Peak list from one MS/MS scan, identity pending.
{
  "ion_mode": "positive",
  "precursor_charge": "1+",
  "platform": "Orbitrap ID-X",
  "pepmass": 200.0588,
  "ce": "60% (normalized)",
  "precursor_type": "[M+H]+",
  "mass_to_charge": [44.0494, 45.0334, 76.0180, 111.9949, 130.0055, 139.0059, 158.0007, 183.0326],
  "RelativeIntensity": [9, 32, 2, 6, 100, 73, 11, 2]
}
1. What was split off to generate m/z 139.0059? C2H7NO
2. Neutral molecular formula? C8H10ClN3O
3. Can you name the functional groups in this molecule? amide, primary amine, pyridine, aryl chloride
4. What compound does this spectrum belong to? Lazabemide
5. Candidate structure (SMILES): NCCNC(=O)c1ccc(Cl)cn1
